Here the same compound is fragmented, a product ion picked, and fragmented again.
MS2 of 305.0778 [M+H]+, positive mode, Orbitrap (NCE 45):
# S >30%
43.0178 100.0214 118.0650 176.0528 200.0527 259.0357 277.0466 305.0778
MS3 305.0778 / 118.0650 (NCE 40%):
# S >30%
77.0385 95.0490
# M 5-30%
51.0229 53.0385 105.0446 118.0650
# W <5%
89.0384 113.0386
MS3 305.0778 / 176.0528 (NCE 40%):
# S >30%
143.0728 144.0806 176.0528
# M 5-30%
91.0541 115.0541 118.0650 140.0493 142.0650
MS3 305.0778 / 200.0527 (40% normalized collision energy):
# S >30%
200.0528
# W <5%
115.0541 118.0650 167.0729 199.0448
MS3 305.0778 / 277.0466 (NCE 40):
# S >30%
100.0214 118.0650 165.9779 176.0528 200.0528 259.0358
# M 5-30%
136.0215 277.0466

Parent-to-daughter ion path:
C15H17N2OS2+, minus C2H4 gives C13H13N2OS2+
Q: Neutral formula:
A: C15H16N2OS2
Q: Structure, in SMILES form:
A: CCSc1nc(=S)n(-c2ccccc2)c(C)c1C(C)=O
